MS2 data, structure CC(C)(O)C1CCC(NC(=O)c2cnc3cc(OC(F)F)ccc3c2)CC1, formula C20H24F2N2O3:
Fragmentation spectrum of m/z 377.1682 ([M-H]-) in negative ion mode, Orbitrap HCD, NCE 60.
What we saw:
strong (>30%): 41.9981 [CNO-] 144.0451 [C9H6NO-] 194.0417
medium (5-30%): 174.0356 [C10H5FNO-]
